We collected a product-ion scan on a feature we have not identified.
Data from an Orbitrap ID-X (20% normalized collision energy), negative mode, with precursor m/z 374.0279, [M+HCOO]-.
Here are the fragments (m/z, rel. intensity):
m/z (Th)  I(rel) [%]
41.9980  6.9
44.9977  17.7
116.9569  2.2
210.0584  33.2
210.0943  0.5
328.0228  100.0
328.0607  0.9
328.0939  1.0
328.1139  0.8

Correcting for [M+HCOO]-, the parent compound comes out at 374.0279 - 44.9982 = 329.0297 Da.
Candidates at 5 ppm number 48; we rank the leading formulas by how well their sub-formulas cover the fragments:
C8H16F4NO2PS2 +0.2 ppm, 98%
C9H17Cl2N5S2 -1.7 ppm, 98%
C13H16NO3PS2 -3.7 ppm, 98%
C14H16ClNO2S2 -4.3 ppm, 98%
Explained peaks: C14H16ClNO2S2 ties C9H17Cl2N5S2. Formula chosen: C14H16ClNO2S2 (-4.3 ppm, RDBE 7).
Annotated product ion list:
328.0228 C14H15ClNO2S2-, loss of formic acid from the adduct (CH2O2)
210.0584 C10H12NO2S-, loss of C5H5ClO2S
41.9980 CNO-, loss of C14H17ClO3S2; cyanate
Conclusion: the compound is O=C(NCCC(CCO)c1cccs1)c1ccc(Cl)s1, formula C14H16ClNO2S2.
